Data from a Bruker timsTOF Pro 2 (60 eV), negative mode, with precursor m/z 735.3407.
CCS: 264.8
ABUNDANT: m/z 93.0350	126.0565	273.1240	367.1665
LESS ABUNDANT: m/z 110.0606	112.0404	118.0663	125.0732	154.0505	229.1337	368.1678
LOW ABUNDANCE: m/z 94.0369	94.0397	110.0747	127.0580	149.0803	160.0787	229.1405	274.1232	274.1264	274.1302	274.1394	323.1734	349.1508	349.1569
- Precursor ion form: [2M-H]-
- Neutral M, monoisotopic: 368.1736
- Write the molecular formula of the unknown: C21H24N2O4
- Main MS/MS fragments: 367.1665 C21H23N2O4-; 273.1240 C15H17N2O3-; 154.0505 C7H8NO3-; 126.0565 C6H8NO2-; 93.0350 C6H5O-
- Give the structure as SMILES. O=C(CN1CCCC1C(=O)O)NCc1ccccc1COc1ccccc1
